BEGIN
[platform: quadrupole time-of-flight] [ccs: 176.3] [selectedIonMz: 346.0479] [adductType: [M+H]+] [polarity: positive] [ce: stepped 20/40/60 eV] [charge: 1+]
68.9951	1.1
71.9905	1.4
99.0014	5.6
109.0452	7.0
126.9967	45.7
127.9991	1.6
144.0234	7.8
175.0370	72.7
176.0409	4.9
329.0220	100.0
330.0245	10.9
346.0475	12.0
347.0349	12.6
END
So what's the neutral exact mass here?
345.0395
Molecular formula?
C13H10F3N3O3S
From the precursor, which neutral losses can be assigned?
H3N (ammonia) to 329.0220
Functional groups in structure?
amide; benzene ring; thiazole; trifluoromethyl
Structure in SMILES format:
NC(=O)c1csc(NC(=O)Cc2ccc(OC(F)(F)F)cc2)n1
